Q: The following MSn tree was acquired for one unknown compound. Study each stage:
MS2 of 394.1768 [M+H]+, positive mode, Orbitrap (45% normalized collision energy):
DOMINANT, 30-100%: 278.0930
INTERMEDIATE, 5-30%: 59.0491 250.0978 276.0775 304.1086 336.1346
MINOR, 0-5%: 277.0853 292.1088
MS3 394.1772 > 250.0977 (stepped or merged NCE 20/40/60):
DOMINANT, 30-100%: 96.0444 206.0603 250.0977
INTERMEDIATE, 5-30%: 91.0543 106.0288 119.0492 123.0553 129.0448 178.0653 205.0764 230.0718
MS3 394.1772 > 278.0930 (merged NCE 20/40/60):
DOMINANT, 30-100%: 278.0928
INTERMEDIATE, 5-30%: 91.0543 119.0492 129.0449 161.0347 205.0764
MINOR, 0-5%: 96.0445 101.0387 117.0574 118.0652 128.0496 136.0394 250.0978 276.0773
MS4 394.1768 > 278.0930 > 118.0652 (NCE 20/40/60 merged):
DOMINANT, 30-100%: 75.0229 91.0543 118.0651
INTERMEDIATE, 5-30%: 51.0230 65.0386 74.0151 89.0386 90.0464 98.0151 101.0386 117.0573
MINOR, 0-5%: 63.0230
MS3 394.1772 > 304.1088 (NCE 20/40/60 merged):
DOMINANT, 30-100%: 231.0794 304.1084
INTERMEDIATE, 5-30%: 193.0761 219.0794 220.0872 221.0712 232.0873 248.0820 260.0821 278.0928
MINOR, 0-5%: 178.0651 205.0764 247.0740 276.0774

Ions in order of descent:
C22H24N3O4+ -(C7H12O3)-> C15H12N3O+
C22H24N3O4+ -(C6H12O2)-> C16H12N3O2+ -(C8H4N2O2)-> C8H8N+
C22H24N3O4+ -(C4H10O2)-> C18H14N3O2+
Formula: C22H23N3O4
Name: Erlotinib
Smiles: C#Cc1cccc(Nc2ncnc3cc(OCCOC)c(OCCOC)cc23)c1
